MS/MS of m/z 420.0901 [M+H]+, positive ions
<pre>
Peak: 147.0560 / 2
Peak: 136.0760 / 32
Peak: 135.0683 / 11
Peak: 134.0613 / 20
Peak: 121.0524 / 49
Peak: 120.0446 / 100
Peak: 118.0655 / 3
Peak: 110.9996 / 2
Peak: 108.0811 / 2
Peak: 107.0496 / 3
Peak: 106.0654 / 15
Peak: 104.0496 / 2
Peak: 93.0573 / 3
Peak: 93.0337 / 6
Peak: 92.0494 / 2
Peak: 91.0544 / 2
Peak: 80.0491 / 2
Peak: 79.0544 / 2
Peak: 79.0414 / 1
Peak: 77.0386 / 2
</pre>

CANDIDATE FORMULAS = C18H18ClN5O3S (+2.2 ppm), C15H15F6NO6 (+5.9 ppm), C15H24ClF2NO4S2 (+5.9 ppm), C17H15F2N7S2 (+7.1 ppm), C19H21Cl2F2NO3 (-9.1 ppm); 228 CHNOPSFCl formulas within 10 ppm
FORMULA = C18H18ClN5O3S
DIAGNOSTIC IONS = 77.0386 = phenyl
NAME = 3-chloro-N-[(1-cyclopropyl-1H-1,2,3,4-tetrazol-5-yl)methyl]-N-(2-methoxyphenyl)benzene-1-sulfonamide
SMILES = COc1ccccc1N(Cc1nnnn1C1CC1)S(=O)(=O)c1cccc(Cl)c1
INSTRUMENT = Bruker timsTOF Pro 2
COLLISION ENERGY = 60 eV
CCS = 188.6
